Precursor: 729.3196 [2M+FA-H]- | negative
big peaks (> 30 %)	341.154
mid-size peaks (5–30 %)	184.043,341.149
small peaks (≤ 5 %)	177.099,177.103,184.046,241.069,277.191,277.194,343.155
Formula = C16H26N2O4S
Precursor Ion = C33H53N4O10S2-
Fragments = 341.154 C16H25N2O4S-; 184.043 C8H10NO2S-
Groups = amide; alcohol; sulfonamide; benzene ring
Smiles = CCNS(=O)(=O)c1ccc(C(=O)NCC(O)CC(C)(C)C)cc1
Instrument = Bruker timsTOF Pro 2
Collision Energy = 60 eV
Ccs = 262.4
